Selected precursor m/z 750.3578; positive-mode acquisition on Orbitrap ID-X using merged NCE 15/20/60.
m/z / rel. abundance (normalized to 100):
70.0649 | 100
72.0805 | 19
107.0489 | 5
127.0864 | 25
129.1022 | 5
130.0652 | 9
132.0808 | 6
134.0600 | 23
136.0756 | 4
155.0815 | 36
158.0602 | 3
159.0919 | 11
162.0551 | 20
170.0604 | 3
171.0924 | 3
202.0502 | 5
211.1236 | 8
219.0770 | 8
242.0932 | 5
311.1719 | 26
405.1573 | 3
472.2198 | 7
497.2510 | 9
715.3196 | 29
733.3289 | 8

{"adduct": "[M+NH4]+", "precursor_ion": "C36H48N9O9+", "neutral_losses": "H3N (ammonia from the adduct) to 733.3289", "formula": "C36H44N8O9", "groups": "lactam; phenol; alcohol; benzene ring; indole; pyrrolidine", "smiles": "CC(C)C1NC(=O)CNC(=O)C2CCCN2C(=O)C(Cc2c[nH]c3ccccc23)NC(=O)CNC(=O)C(C(O)c2ccc(O)cc2)NC(=O)CNC1=O"}
